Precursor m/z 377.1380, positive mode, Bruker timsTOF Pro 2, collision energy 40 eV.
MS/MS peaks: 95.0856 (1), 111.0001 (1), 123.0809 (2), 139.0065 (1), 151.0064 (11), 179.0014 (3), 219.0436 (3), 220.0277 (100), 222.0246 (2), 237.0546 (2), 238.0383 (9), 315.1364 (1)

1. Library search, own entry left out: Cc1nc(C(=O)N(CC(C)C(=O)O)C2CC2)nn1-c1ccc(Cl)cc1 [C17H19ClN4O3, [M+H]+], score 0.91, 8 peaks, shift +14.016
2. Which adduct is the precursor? [M+H]+
3. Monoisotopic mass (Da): 376.1302
4. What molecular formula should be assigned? C18H21ClN4O3
5. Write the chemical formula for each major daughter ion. 220.0277 C10H7ClN3O+
6. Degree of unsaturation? 10
7. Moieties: carboxylic acid; amide; benzene ring; piperidine; aryl chloride
8. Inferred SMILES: Cc1nc(C(=O)N2CCCCC2CCC(=O)O)nn1-c1ccccc1Cl
